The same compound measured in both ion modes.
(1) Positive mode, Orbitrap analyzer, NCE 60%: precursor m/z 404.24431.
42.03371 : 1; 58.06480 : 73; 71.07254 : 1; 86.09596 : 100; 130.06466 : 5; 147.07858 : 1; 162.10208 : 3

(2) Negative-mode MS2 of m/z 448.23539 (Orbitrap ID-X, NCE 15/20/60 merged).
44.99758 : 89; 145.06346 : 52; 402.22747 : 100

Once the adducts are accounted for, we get 403.2370 from 404.24431 as [M+H]+, 403.2372 from 448.23539 as [M+HCOO]-.
Formula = C24H29N5O
Smiles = Cc1nc2cc(NC(=O)CCc3c[nH]c4ccccc34)ccc2n1CCCN(C)C
